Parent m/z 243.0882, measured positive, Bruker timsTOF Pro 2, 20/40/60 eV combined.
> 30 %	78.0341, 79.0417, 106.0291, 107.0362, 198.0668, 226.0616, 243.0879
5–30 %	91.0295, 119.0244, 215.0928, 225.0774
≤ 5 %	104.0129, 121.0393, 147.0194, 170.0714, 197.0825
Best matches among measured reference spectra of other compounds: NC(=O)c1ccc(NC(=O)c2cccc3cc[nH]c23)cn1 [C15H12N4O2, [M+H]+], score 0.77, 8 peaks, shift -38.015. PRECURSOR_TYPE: [M+H]+. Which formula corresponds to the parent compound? C12H10N4O2. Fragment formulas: 198.0668 C11H8N3O+, 106.0291 C6H4NO+, 78.0341 C5H4N+. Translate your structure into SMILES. NC(=O)c1cccc(NC(=O)c2ccncc2)n1. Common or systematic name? 6-(pyridine-4-amido)pyridine-2-carboxamide.
